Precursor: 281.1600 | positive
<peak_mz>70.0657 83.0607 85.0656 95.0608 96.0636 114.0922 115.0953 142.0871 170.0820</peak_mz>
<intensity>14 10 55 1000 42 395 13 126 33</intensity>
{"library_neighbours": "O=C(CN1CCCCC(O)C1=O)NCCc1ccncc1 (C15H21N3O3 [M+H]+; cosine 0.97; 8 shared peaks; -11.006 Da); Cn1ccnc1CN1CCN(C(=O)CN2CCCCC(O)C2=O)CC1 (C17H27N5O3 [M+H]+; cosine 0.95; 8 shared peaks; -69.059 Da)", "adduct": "[M+H]+", "formula": "C13H20N4O3", "fragments": "142.0871 C7H12NO2+, 114.0922 C6H12NO+, 95.0608 C5H7N2+", "smiles": "Cn1cc(CNC(=O)CN2CCCCC(O)C2=O)cn1", "instrument": "Bruker timsTOF Pro 2", "collision_energy": "40 eV", "ccs": "163.5"}
